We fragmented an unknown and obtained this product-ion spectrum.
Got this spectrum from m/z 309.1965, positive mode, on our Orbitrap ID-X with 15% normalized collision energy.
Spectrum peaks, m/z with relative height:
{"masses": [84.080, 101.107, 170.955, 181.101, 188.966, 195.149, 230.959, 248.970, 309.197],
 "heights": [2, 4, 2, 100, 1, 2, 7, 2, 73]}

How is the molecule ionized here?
[M+H]+
From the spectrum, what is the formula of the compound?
C20H24N2O
2D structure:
CN1CCN(C(=O)C(C)(c2ccccc2)c2ccccc2)CC1
